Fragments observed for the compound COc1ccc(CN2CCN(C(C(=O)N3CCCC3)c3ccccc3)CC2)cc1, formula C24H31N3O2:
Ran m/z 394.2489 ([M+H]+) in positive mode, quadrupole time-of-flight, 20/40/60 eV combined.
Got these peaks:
m/z 77.0386 intensiteit 5
m/z 78.0462 intensiteit 3
m/z 84.0681 intensiteit 5
m/z 91.0544 intensiteit 5
m/z 121.0652 intensiteit 100
m/z 160.1129 intensiteit 4
m/z 173.1078 intensiteit 2
m/z 272.1762 intensiteit 7
m/z 295.1810 intensiteit 7
m/z 394.2491 intensiteit 41
